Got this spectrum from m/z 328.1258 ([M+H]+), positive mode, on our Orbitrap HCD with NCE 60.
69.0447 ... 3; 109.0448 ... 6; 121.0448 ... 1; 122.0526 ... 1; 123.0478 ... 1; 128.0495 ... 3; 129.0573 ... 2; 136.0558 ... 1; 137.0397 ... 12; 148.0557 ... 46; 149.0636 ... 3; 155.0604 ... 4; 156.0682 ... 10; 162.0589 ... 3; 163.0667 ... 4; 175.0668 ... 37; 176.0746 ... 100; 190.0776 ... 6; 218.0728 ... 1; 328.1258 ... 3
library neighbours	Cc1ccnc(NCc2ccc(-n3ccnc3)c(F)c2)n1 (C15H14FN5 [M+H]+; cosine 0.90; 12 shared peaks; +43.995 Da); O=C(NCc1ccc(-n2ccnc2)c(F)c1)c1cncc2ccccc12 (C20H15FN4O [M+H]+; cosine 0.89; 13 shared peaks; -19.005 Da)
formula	C18H15F2N3O
smiles	Cc1ccc(F)cc1C(=O)NCc1ccc(-n2ccnc2)c(F)c1
